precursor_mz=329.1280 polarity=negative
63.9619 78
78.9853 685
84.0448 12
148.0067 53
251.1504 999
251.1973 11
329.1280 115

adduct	[M-H]-
neutral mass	330.1362
candidate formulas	C16H18F4N2O (-0.8 ppm), C13H22N4O4S (-2.7 ppm), C13H28ClO5P (-3.1 ppm); 29 CHNOPSFCl formulas within 5 ppm
formula	C13H22N4O4S
fragments	251.1504 C12H19N4O2-, 148.0067 C4H6NO3S-, 78.9853 CH3O2S-, 63.9619 O2S-
groups	amide, sulfonamide, pyrazole
smiles	CN(CC(=O)Nc1cnn(CC2CCOCC2)c1)S(C)(=O)=O
instrument	Orbitrap ID-X
collision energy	NCE 30%
